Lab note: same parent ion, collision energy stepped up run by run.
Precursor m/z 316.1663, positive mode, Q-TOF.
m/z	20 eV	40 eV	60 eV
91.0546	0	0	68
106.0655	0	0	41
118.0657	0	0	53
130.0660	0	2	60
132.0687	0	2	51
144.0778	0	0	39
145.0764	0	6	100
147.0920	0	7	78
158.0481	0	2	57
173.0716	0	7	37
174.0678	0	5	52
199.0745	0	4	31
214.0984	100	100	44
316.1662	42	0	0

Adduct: [M+H]+
Fragments: 214.0984 C12H12N3O+; 174.0678 C9H8N3O+; 91.0546 C7H7+
Formula: C17H21N3O3
Smiles: Cc1cc(NC(=O)CC2OCCCO2)n(-c2ccccc2C)n1
Name: 2-(1,3-dioxan-2-yl)-N-[3-methyl-1-(2-methylphenyl)-1H-pyrazol-5-yl]acetamide
